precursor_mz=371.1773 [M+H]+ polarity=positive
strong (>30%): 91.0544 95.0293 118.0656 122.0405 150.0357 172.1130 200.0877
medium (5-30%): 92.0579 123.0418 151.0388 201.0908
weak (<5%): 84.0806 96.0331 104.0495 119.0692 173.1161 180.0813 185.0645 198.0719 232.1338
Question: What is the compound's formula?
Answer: C21H23FN2O3
Question: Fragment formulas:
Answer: 150.0357 C8H5FNO+, 122.0405 C7H5FN+, 91.0544 C7H7+
Question: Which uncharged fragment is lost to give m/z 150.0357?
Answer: C13H19NO2
Question: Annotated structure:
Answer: CC(=O)OC1CCN(C(C(=O)Nc2ccc(F)cc2)c2ccccc2)CC1
Question: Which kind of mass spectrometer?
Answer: Bruker timsTOF Pro 2
Question: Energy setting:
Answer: 60 eV
Question: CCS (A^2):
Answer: 195.1
